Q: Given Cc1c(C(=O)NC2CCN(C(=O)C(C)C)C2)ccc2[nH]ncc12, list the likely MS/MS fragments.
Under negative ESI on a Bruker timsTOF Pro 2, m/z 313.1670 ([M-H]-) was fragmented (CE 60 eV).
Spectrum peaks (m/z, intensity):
> 30 %: 156.057 [C9H6N3-]; 131.062 [C8H7N2-]. 5–30 %: 200.083 [C11H10N3O-]; 130.054 [C8H6N2-]. ≤ 5 %: 90.036.
CCS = 189.2
